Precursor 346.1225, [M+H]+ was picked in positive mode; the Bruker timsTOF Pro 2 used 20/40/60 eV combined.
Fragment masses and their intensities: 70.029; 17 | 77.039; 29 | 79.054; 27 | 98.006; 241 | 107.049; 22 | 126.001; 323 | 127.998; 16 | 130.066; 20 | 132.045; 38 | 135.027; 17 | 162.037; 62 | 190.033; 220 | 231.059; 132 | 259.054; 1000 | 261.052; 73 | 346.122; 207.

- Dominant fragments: 259.054 C13H11N2O2S+; 126.001 C5H4NOS+; 98.006 C4H4NS+
- What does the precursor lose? C4H9NO (morpholine) to 259.054
- List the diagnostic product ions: 77.039 = phenyl
- So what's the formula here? C17H19N3O3S
- What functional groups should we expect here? amide; benzene ring; morpholine; thiazole
- Any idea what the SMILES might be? Cc1ncc(C(=O)Nc2ccc(C)c(C(=O)N3CCOCC3)c2)s1
